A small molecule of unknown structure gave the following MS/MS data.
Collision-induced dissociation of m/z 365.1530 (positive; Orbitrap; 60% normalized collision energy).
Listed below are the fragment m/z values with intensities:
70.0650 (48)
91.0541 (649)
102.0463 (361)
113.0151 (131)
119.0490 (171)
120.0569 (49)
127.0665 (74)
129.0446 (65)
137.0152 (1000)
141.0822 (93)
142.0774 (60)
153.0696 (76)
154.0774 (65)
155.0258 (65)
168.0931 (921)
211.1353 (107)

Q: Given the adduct [M+H]+, what is the neutral mass? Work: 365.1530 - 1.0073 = 364.1457 Da.
The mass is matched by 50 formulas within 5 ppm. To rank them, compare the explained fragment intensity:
C16H18F2N6O2 -0.6 ppm, 100%
C17H22FN4O2P -2.0 ppm, 100%
C18H22ClFN4O -2.5 ppm, 100%
C11H19ClF2N10 +1.8 ppm, 97%
Coverage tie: C18H22ClFN4O and C16H18F2N6O2. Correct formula C18H22ClFN4O, mass error -2.5 ppm, RDBE 9.
MS2 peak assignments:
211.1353 C10H16FN4+, loss of C8H7ClO
168.0931 C8H11FN3+, loss of C10H12ClNO
137.0152 C8H6Cl+, loss of C10H17FN4O
127.0665 C6H8FN2+, loss of C12H15ClN2O
119.0490 C8H7O+, loss of C10H16ClFN4
113.0151 C6H6Cl+, loss of C12H17FN4O
91.0541 C7H7+, loss of C11H16ClFN4O; benzyl/tropylium
Substructures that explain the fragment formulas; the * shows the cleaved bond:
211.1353 *N1CCN(c2ncnc(CC)c2F)CC1
137.0152 *CC(*)c1ccc(Cl)cc1
127.0665 *c1ncnc(CC)c1F
119.0490 *c1ccc(C(*)CO)cc1
The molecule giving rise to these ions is CCc1ncnc(N2CCN(C(CO)c3ccc(Cl)cc3)CC2)c1F (C18H22ClFN4O).
